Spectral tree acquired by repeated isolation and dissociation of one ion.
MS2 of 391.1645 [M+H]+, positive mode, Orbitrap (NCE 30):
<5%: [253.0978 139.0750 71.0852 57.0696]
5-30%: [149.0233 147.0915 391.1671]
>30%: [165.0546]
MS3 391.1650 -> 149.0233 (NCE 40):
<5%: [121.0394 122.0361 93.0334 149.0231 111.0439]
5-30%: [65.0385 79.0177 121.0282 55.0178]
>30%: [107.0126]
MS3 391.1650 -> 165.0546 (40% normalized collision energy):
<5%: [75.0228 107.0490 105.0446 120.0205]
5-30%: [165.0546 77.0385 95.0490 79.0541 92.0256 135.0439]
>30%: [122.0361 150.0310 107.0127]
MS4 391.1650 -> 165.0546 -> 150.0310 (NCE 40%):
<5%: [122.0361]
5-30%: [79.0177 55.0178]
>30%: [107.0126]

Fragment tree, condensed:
C23H23N2O4+ -(C15H18N2O)-> C8H5O3+
C23H23N2O4+ -(C14H14N2O)-> C9H9O3+ -(CH3)-> C8H6O3+
1. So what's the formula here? C23H22N2O4
2. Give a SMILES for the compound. COc1cccc(OC)c1C(=O)Nc1cccc(NC(=O)c2ccccc2C)c1
